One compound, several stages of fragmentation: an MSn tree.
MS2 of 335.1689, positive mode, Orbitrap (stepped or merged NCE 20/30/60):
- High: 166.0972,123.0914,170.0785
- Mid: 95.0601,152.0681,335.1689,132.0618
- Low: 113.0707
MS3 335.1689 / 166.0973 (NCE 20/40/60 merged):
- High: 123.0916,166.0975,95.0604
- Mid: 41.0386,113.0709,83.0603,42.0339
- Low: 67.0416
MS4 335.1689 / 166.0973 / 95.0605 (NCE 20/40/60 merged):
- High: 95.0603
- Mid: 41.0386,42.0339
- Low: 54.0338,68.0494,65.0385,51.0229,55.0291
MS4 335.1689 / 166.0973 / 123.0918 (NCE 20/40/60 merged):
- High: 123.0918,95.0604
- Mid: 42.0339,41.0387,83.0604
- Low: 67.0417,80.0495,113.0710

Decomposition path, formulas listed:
C14H22F3N4O2+, minus C6H10F3NO gives C8H12N3O+, minus C3H5NO gives C5H7N2+
C14H22F3N4O2+, minus C6H10F3NO gives C8H12N3O+, minus CHNO gives C7H11N2+
1. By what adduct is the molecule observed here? [M+H]+
2. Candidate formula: C14H21F3N4O2
3. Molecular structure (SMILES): Cc1cc(CC(C)NC(=O)N2CCC(O)(C(F)(F)F)CC2)n[nH]1
